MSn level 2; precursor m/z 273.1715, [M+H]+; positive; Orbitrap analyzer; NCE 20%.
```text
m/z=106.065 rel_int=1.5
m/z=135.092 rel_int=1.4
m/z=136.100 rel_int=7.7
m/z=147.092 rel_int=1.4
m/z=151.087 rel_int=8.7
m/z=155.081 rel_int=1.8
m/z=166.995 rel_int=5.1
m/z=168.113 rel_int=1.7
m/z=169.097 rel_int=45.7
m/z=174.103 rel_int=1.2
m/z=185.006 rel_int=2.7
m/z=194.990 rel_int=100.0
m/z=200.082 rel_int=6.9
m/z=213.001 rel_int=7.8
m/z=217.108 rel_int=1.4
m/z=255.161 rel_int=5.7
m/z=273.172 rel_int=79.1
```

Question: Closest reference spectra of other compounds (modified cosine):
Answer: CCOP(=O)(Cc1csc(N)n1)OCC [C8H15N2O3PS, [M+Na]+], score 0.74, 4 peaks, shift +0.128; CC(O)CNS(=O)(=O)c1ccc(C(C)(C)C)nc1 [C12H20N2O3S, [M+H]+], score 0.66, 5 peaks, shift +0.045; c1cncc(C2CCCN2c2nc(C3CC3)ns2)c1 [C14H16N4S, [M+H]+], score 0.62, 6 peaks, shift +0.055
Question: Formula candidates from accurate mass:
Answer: C15H20N4O (+1.9 ppm), C12H21FN4O2 (-2.3 ppm), C13H25N2O2P (-4.2 ppm), C14H25ClN2O (-4.8 ppm); 6 CHNOPSFCl formulas within 5 ppm
Question: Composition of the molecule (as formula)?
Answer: C15H20N4O
Question: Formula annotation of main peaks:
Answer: 255.161 C15H19N4+, 200.082 C11H10N3O+, 151.087 C8H11N2O+
Question: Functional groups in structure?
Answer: amide; pyridine; pyrazole
Question: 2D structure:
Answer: CCc1cccnc1NC(=O)c1cc(C(C)C)n(C)n1
